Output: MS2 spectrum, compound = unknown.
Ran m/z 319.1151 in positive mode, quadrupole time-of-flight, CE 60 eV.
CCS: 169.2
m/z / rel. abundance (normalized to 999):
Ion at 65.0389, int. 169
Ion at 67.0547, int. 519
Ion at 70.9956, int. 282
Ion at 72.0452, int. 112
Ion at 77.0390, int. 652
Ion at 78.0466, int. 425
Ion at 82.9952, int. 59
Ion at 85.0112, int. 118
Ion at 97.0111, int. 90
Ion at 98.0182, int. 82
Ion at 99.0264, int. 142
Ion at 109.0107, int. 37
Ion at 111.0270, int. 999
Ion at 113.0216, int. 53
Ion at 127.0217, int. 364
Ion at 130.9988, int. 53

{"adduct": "[M+H]+", "formula": "C13H22N2O3S2", "smiles": "Cc1cc(S(=O)(=O)NC(C(=O)N(C)C)C(C)C)c(C)s1"}
